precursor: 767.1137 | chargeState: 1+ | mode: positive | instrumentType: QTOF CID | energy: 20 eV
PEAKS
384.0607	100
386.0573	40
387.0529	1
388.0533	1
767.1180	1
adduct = [2M+H]+
formula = C13H16ClF2N3O4S
